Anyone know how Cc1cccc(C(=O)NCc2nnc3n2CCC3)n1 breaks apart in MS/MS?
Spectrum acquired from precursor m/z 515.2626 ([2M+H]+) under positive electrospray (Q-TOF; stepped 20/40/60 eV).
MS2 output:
94.066 41 C6H8N+
110.074 58
110.082 31
122.072 149 C6H8N3+
149.071 48 C8H9N2O+
258.134 999 C13H16N5O+
Ion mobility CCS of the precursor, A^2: 223.4
